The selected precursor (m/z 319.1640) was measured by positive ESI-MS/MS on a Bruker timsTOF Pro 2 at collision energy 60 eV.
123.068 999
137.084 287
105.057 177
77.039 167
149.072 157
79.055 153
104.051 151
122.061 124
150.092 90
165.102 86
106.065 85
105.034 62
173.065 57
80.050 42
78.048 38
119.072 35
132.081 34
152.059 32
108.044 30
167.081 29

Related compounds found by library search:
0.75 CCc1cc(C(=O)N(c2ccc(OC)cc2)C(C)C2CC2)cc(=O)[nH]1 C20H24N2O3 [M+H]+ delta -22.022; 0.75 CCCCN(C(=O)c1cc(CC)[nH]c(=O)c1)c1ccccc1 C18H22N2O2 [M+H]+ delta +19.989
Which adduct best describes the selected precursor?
[M+H]+
Proposed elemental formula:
C15H21F3N2O2
Fragment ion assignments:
165.102 C9H13N2O+; 152.059 C7H8N2O2+; 123.068 C7H9NO+; 122.061 C7H8NO+; 106.065 C7H8N+; 105.057 C7H7N+; 80.050 C5H6N+
Proposed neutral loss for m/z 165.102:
C6H9F3O
Which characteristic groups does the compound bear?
amide; pyridine; trifluoromethyl
Which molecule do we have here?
6-ethyl-2-oxo-N-(1,1,1-trifluoro-4,4-dimethylpentan-2-yl)-1,2-dihydropyridine-4-carboxamide
SMILES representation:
CCc1cc(C(=O)NC(CC(C)(C)C)C(F)(F)F)cc(=O)[nH]1
